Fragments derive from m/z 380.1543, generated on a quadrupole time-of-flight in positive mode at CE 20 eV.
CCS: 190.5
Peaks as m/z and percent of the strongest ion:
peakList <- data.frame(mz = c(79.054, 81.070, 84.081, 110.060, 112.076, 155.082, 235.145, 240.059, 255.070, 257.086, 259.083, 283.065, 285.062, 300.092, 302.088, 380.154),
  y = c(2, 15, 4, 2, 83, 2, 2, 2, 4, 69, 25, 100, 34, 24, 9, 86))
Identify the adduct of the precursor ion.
[M+H]+
Composition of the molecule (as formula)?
C19H23ClFN3O2
Top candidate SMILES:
O=C(Nc1ccc(F)c(Cl)c1)C1CCN(C(=O)NC2CC3CC3C2)CC1
Q: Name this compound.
N1-{bicyclo[3.1.0]hexan-3-yl}-N4-(3-chloro-4-fluorophenyl)piperidine-1,4-dicarboxamide
